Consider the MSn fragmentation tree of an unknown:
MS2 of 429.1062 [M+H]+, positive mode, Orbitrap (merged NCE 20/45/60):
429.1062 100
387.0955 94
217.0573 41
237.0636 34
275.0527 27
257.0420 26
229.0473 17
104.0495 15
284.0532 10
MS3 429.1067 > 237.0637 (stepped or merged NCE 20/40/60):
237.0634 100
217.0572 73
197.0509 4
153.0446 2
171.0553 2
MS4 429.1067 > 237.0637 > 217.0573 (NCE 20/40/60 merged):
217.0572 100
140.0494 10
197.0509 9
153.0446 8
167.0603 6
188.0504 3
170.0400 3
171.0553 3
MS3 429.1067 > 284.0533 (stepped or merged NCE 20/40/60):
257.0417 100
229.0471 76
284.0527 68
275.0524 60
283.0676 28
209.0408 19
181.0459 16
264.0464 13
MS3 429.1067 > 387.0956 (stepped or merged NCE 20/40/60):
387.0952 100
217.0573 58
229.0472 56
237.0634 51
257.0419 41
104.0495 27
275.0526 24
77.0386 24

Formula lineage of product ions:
C22H16F3N2O4+ -(C2H2O)-> C20H14F3N2O3+
formula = C22H15F3N2O4
smiles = CC(=O)Oc1ccc2c(=O)c(-c3cnn(-c4ccccc4)c3)c(C(F)(F)F)oc2c1C
name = 8-methyl-4-oxo-3-(1-phenyl-1H-pyrazol-4-yl)-2-(trifluoromethyl)-4H-chromen-7-yl acetate
